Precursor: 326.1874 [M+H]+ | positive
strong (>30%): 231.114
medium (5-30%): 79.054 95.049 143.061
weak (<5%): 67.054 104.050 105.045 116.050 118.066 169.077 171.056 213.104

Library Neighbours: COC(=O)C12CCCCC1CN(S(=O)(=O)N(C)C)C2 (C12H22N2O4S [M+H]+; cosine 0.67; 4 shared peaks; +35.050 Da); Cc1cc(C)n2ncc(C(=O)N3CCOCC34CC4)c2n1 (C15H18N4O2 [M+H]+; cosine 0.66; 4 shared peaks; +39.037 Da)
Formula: C19H23N3O2
Precursor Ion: C19H24N3O2+
Fragments: 231.114 C13H15N2O2+, 143.061 C9H7N2+, 104.050 C7H6N+, 95.049 C6H7O+, 79.054 C6H7+
Rdbe: 10
Groups: amide; alcohol; benzene ring; pyrazole
Smiles: CC(C)c1cc(C(=O)NC2C=CC(CO)C2)nn1-c1ccccc1
Instrument: Orbitrap ID-X
Collision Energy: NCE 60%
